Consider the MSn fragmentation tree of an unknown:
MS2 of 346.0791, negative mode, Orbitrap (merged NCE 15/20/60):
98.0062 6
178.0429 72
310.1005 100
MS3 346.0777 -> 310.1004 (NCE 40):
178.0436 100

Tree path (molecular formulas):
C17H17ClN3OS- -(ClH)-> C17H16N3OS-
In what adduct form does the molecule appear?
[M+Cl]-
Which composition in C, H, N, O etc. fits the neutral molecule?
C17H17N3OS
What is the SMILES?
Cc1sc(-c2ccn[nH]2)cc1NC(=O)CCc1ccccc1
Name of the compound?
N-[2-METHYL-5-(1H-PYRAZOL-5-YL)THIOPHEN-3-YL]-3-PHENYLPROPANAMIDE
